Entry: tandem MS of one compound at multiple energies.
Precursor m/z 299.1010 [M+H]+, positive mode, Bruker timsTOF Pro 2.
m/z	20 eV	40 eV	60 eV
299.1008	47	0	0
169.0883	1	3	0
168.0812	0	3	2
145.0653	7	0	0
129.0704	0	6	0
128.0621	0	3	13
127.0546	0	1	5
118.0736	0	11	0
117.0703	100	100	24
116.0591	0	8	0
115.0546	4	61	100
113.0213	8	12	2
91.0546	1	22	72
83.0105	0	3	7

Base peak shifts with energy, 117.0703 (C9H9+) first, then 115.0546 (C9H7+) at the top of the ramp.
{"fragments": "117.0703 C9H9+, 115.0546 C9H7+, 113.0213 C3H4F3O+, 91.0546 C7H7+", "formula": "C14H13F3N2O2", "smiles": "C(OCC(F)(F)F)c1noc(C2(c3ccccc3)CC2)n1"}
